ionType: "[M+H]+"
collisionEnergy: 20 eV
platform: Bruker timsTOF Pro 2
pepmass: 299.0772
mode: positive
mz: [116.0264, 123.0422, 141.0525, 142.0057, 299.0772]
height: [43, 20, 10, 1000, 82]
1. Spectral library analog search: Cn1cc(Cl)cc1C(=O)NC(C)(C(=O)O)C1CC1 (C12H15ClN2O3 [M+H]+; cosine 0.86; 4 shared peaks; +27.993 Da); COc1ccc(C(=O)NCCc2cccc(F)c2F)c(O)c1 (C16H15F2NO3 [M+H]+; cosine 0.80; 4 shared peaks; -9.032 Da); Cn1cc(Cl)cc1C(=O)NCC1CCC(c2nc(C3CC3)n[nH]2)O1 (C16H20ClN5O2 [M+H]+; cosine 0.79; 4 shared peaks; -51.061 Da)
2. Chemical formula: C11H14ClF3N2O2
3. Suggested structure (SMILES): CCC(NC(=O)c1cc(Cl)cn1C)C(O)C(F)(F)F
